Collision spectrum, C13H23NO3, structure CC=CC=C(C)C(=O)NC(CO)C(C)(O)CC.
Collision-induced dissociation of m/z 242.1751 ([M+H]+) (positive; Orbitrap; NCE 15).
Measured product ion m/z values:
# ++, 5 to 30%
98.0964 / 116.1070 / 126.0913 / 206.1541 / 207.1383 / 242.1751
# +++, over 30%
109.0647 / 224.1647
